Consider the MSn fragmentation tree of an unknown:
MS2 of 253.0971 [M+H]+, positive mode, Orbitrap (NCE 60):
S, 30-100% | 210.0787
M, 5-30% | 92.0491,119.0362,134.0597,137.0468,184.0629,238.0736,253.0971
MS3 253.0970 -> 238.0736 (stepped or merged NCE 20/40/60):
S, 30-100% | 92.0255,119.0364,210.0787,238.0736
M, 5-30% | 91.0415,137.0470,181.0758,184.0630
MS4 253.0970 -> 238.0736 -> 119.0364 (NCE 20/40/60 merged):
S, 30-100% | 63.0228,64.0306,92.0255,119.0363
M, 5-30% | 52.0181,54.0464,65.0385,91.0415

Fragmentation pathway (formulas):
C15H13N2O2+ -(CH3)-> C14H10N2O2+
Provide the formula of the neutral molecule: C15H12N2O2
In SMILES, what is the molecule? c1cccc2c(=O)nc(-c3cccc(OC)c3)[nH]c12
